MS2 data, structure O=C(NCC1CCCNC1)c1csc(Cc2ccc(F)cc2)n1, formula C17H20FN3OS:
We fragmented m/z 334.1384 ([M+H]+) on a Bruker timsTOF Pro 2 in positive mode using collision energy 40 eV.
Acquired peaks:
220.023 100 C11H7FNOS+
222.039 16 C11H9FNOS+
98.097 12 C6H12N+
334.139 7 C17H21FN3OS+
233.055 5 C12H10FN2S+
317.115 5 C17H18FN2OS+
238.035 5 C14H8NOS+
152.010 4
109.046 4 C7H6F+
316.128 4 C17H19FN3S+
192.029 3 C10H7FNS+
CCS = 187.0
